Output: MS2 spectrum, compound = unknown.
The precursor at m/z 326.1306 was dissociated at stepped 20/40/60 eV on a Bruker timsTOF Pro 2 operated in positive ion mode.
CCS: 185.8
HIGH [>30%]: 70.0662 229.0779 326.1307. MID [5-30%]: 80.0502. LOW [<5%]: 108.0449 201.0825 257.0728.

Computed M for [M+H]+: 326.1306 - 1.0073 = 325.1233
With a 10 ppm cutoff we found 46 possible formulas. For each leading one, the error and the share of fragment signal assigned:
C19H20NO2P +0.5 ppm, 100%
C18H16FN3O2 +2.1 ppm, 100%
C10H15N9O4 -4.2 ppm, 100%
C10H15N9O4 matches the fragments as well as C18H16FN3O2; still, the formula is C18H16FN3O2 (+2.1 ppm, RDBE 12).
The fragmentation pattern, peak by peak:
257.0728 C14H10FN2O2+, loss of C4H7N
229.0779 C13H10FN2O+, loss of C5H7NO
70.0662 C4H8N+, loss of C14H9FN2O2; pyrrolinium (proline/pyrrolidine immonium)
Substructure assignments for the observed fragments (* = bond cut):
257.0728 *C(=O)Nc1ccc2nc(-c3ccc(F)cc3)oc2c1
229.0779 *Nc1ccc2nc(-c3ccc(F)cc3)oc2c1
70.0662 *C1CCCN1
The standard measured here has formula C18H16FN3O2 and structure c1(NC(=O)C2CCCN2)ccc2nc(-c3ccc(F)cc3)oc2c1.
